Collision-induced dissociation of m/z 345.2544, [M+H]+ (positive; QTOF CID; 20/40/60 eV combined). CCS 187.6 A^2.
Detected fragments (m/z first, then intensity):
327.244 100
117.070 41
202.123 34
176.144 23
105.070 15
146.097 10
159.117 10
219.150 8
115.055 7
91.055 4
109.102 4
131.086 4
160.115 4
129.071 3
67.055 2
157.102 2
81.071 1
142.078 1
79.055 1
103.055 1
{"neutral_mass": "344.2464", "formula": "C21H32N2O2", "precursor_ion": "C21H33N2O2+", "smiles": "CCC1(O)CCC(NC(=O)N2CCc3ccccc3C(C)(C)C2)CC1"}
